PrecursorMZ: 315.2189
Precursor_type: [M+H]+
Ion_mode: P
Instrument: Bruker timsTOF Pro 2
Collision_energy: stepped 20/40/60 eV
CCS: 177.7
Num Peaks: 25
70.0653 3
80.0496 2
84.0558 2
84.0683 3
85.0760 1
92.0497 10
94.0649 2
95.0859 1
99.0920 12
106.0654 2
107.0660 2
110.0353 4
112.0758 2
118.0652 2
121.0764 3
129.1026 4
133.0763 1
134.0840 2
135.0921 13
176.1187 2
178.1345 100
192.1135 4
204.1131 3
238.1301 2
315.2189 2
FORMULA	C18H26N4O
SMILES	O=C(NCCC1=CCCC1)N1CCN(Cc2ccccn2)CC1
